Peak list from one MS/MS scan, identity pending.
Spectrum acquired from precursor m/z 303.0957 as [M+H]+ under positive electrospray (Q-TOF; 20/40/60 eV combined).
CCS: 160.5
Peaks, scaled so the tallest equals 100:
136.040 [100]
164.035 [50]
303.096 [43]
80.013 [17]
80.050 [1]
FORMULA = C13H13F3N2O3
SMILES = O=C(c1ccc2c(n1)OCCO2)N1CCC(C(F)(F)F)C1
